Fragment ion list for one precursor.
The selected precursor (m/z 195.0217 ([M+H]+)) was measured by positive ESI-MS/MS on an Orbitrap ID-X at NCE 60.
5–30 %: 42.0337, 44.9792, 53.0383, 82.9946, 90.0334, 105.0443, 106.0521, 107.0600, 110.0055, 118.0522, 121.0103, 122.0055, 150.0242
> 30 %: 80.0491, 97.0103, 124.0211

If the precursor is [M+H]+, then M = 195.0217 - 1.0073 = 194.0144 Da.
Q: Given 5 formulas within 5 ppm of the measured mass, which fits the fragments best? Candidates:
C5H4F2N2O4 +2.6 ppm, 5%
C8H6N2O2S -3.0 ppm, 100%
C10H7ClO2 +5.0 ppm, 3%
The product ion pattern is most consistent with C8H6N2O2S (mass error -3.0 ppm, RDBE 7).
Proposed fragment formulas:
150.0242 C7H6N2S+, loss of CHO2
82.9946 C4H3S+, loss of C4H4N2O2
We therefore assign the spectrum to O=C(O)c1ccc(-c2ccn[nH]2)s1, a compound of formula C8H6N2O2S.
